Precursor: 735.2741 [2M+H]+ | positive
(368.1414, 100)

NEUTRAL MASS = 367.1332
FORMULA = C20H18FN3O3
INSTRUMENT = Bruker timsTOF Pro 2
COLLISION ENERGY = 40 eV
CCS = 250.0
